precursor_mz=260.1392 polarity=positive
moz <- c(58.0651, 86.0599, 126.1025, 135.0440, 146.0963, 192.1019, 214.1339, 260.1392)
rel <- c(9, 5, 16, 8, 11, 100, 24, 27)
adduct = [M+H]+
formula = C14H17N3O2
precursor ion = C14H18N3O2+
fragments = 214.1339 C13H16N3+; 192.1019 C11H14NO2+; 146.0963 C10H12N+; 135.0440 C8H7O2+; 126.1025 C6H12N3+; 86.0599 C4H8NO+; 58.0651 C3H8N+
groups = carboxylic acid, tertiary amine, benzene ring, pyrazole
smiles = CN(CCn1cccn1)C(C(=O)O)c1ccccc1
instrument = Orbitrap ID-X
collision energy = NCE 20%
